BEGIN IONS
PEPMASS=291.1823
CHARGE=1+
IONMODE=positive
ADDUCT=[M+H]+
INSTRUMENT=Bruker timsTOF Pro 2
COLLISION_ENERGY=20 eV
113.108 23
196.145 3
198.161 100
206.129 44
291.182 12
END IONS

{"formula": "C15H22N4O2", "smiles": "CC(C(=O)NC1CC1)N1CCN(C(=O)c2ccc[nH]2)CC1", "name": "N-cyclopropyl-2-[4-(1H-pyrrole-2-carbonyl)piperazin-1-yl]propanamide"}
